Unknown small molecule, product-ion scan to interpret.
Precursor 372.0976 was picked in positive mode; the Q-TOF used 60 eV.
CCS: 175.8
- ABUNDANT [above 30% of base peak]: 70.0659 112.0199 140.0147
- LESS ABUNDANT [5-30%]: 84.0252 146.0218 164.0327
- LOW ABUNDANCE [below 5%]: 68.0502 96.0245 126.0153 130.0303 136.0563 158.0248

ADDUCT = [M+H]+
NEUTRAL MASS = 371.0893
PRECURSOR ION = C16H14F4N3O3+
DIAGNOSTIC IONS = 70.0659 = pyrrolinium (proline/pyrrolidine immonium)
FORMULA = C16H13F4N3O3
RDBE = 10
SMILES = O=C(c1cc(F)cnc1O)N1CCC(Oc2ccc(C(F)(F)F)cn2)C1
